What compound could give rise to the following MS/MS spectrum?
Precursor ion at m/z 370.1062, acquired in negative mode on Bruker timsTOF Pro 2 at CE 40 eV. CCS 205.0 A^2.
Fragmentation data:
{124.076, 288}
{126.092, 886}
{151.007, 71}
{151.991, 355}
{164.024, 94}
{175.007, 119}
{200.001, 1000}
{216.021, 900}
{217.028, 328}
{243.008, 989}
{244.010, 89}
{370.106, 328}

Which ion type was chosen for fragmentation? [M-H]-
Molecular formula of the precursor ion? C18H17ClN5O2-
Precursor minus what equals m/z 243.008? C7H13NO
Which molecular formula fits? C18H18ClN5O2
In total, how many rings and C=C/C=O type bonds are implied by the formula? 12
Structural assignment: N#Cc1cc(Cl)ccc1-n1ccc(NC(=O)N2CCC3CCC(O)C32)n1
